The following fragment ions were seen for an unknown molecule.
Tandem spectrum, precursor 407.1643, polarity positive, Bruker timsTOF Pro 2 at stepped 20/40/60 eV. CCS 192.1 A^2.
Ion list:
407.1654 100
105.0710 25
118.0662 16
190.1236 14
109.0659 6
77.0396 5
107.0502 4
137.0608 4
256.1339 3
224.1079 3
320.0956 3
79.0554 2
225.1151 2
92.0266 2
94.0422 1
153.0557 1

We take [M+H]+, so the intact neutral weighs 407.1643 - 1.0073 = 406.1570 Da.
Note: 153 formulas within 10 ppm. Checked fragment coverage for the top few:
C18H20F2N6O3 +1.3 ppm, 100%
C21H22N6OS -1.4 ppm, 100%
C20H26N2O5S +1.9 ppm, 100%
The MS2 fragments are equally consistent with C20H26N2O5S and with C18H20F2N6O3; C20H26N2O5S is the formula (+1.9 ppm, RDBE 9).
How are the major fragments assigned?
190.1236 C12H16NO+, loss of C8H11NO4S
118.0662 C8H8N+, loss of C12H19NO5S
109.0659 C7H9O+, loss of C13H18N2O4S
105.0710 C8H9+, loss of C12H18N2O5S
77.0396 C6H5+, loss of C14H22N2O5S; phenyl
Annotated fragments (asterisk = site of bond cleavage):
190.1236 *Cc1ccccc1CN1CCC(O)C1
118.0662 *Cc1ccccc1CN*
105.0710 *Cc1ccccc1C*
77.0396 *c1ccccc1*
The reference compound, COc1ccc(OC)c(S(=O)(=O)NCc2ccccc2CN2CCC(O)C2)c1, has the formula C20H26N2O5S.
